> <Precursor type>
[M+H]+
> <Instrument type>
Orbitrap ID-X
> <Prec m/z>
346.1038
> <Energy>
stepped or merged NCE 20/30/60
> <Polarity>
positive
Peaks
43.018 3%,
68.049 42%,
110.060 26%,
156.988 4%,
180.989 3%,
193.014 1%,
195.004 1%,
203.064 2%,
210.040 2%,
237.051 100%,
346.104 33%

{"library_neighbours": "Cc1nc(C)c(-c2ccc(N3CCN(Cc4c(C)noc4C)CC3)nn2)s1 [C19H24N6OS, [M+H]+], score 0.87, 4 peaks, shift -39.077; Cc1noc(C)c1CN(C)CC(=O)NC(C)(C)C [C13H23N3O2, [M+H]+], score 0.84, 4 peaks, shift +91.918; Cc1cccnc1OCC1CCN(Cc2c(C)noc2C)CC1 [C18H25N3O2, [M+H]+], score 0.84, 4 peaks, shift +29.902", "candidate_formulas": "C15H21FNO3PS (+0.4 ppm), C17H19N3OS2 (-1.2 ppm), C19H20ClNOS (+3.2 ppm); 38 CHNOPSFCl formulas within 5 ppm", "formula": "C17H19N3OS2", "fragments": "237.051 C11H13N2S2+; 110.060 C6H8NO+; 68.049 C4H6N+", "groups": "thioether; thiophene; pyrimidine", "smiles": "Cc1noc(C)c1CSc1ncnc2sc3c(c12)CCCCC3", "name": "4-{[(3,5-dimethyl-4-isoxazolyl)methyl]sulfanyl}-6,7,8,9-tetrahydro-5H-cyclohepta[4,5]thieno[2,3-d]pyrimidine"}
